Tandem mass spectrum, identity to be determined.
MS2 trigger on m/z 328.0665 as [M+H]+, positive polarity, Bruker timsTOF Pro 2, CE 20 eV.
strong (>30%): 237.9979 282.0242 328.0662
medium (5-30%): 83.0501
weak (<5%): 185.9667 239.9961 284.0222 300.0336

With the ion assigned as [M+H]+, the free molecule has mass 328.0665 - 1.0073 = 327.0592.
The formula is C13H18BrN3O2 (+3.0 ppm, RDBE 6).
Annotated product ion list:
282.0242 C11H13BrN3O+, loss of ethanol (C2H6O)
237.9979 C9H9BrN3+, loss of C4H10O2
83.0501 C5H7O+, loss of C8H12BrN3O
Bond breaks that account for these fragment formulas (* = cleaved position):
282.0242 *C(=O)CC1CCN(c2ncc(Br)cn2)CC1
237.9979 *C1CCN(c2ncc(Br)cn2)CC1
The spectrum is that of ethyl 2-[1-(5-bromopyrimidin-2-yl)piperidin-4-yl]acetate, C13H18BrN3O2, SMILES CCOC(=O)CC1CCN(c2ncc(Br)cn2)CC1.
